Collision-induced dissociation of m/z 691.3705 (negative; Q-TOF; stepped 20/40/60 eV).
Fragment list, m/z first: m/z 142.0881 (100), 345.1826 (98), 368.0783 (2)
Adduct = [2M-H]-
Formula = C19H26N2O4
Smiles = CC1CC(C(=O)O)CN(C(=O)NCc2ccccc2OCC2CC2)C1
Name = 1-({[2-(cyclopropylmethoxy)phenyl]methyl}carbamoyl)-5-methylpiperidine-3-carboxylic acid
